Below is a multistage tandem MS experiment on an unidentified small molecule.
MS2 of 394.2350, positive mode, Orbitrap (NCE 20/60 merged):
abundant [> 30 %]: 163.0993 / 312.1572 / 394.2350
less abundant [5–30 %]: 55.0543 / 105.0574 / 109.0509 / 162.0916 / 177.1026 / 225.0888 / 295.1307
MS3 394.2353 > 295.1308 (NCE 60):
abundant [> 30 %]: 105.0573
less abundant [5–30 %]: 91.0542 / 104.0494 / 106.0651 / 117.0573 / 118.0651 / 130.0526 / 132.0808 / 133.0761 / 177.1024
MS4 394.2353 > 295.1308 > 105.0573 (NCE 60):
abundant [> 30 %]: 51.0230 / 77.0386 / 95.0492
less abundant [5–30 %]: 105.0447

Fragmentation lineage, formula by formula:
C21H28N7O+ -(C6H13N)-> C15H15N6O+ -(C8H8N5O)-> C7H7N+
ADDUCT: [M+H]+
FORMULA: C21H27N7O
CLASS: Organoheterocyclic compounds > Oxazinanes > Morpholines
NAME: Reversine
SMILES: c1nc2nc(Nc3ccc(N4CCOCC4)cc3)nc(NC3CCCCC3)c2[nH]1
